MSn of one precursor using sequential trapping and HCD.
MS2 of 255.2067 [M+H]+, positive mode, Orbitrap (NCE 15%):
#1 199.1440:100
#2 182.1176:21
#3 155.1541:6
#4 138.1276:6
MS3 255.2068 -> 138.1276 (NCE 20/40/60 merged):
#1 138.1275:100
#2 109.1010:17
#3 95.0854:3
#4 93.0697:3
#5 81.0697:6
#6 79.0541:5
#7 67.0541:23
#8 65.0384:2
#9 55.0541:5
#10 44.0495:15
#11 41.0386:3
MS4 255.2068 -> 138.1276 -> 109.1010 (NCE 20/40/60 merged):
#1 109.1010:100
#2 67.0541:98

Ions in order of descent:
C14H27N2O2+ -(C5H11NO2)-> C9H16N+ -(CH3N)-> C8H13+
Question: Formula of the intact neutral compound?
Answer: C14H26N2O2
Question: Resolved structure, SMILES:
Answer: CC(C)(C)OC(=O)N1CCC2(CCC(N)C2)CC1
